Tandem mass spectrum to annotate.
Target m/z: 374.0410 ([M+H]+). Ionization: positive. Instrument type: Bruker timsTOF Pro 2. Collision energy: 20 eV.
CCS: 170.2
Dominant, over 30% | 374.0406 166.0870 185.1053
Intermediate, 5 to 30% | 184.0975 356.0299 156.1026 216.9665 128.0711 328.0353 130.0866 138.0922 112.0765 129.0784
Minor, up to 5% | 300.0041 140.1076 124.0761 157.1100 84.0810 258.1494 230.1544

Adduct [M+H]+ -> M = 374.0410 - 1.0073 = 373.0337 Da
Elemental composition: C15H17BrFNO4, +3.3 ppm, RDBE 7.
Going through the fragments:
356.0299 C15H16BrFNO3+, loss of water (H2O)
328.0353 C14H16BrFNO2+, loss of formic acid (or H2O + CO) (CH2O2)
216.9665 C8H7BrFO+, loss of C7H11NO3
185.1053 C9H15NO3+, loss of C6H3BrFO
156.1026 C8H14NO2+, loss of C7H4BrFO2
130.0866 C6H12NO2+, loss of C9H6BrFO2
128.0711 C6H10NO2+, loss of C9H8BrFO2
Bond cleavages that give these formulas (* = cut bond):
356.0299 *C(=O)C1CCCN(C(=O)C(C)Oc2ccc(F)cc2Br)C1
328.0353 *C1CCCN(C(=O)C(C)Oc2ccc(F)cc2Br)C1
216.9665 *C(C)Oc1ccc(F)cc1Br
185.1053 *C(C)C(=O)N1CCCC(C(=O)O)C1
Annotated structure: 1-[2-(2-bromo-4-fluorophenoxy)propanoyl]piperidine-3-carboxylic acid (C15H17BrFNO4), c1(Br)cc(F)ccc1OC(C)C(=O)N1CCCC(C(=O)O)C1
